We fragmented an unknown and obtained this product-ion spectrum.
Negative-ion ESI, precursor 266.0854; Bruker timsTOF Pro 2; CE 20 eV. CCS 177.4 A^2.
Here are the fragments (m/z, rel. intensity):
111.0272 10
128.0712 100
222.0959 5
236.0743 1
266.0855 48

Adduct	[M-H]-
Formula	C13H17NO3S
Smiles	CC(C(=O)N1CCC(C)(C(=O)O)C1)c1cccs1
